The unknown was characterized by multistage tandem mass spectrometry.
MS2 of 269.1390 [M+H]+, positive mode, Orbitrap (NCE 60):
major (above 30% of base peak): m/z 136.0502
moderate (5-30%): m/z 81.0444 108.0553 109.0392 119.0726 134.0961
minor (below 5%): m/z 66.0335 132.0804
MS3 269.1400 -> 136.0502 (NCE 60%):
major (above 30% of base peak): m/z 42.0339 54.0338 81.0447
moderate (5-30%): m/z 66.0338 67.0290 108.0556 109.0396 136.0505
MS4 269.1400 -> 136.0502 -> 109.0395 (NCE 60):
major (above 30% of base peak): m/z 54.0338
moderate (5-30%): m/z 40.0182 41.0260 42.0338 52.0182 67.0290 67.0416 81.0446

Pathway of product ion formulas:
C15H17N4O+ -(C9H11N)-> C6H6N3O+ -(CHN)-> C5H5N2O+
Formula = C15H16N4O
Smiles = Cc1ccc2c(c1)CCN2C(=O)Nc1cnc(C)nc1
